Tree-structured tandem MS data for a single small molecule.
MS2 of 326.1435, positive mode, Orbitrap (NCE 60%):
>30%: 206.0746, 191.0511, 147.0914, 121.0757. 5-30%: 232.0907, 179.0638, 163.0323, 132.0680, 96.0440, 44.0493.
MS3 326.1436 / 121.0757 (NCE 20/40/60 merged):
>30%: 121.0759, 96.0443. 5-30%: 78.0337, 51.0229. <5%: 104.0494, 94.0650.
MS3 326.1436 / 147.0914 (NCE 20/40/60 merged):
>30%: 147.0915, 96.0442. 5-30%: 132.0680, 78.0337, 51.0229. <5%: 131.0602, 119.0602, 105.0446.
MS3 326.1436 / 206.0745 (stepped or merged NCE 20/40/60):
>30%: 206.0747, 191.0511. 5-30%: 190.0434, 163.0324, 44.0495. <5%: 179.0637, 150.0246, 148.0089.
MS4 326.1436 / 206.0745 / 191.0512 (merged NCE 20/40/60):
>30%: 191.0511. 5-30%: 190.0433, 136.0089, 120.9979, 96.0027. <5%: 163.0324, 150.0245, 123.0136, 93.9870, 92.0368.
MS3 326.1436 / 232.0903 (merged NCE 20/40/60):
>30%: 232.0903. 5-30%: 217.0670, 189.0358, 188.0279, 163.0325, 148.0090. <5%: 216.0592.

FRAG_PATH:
C17H20N5S+, minus C10H11N3S gives C7H9N2+
C17H20N5S+, minus C8H9N3S gives C9H11N2+
C17H20N5S+, minus C7H8N2 gives C10H12N3S+, minus CH3 gives C9H9N3S+
C17H20N5S+, minus C5H6N2 gives C12H14N3S+
{"adduct": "[M+H]+", "formula": "C17H19N5S", "smiles": "CCc1cc2c(N3CCN(c4ccccn4)CC3)ncnc2s1"}
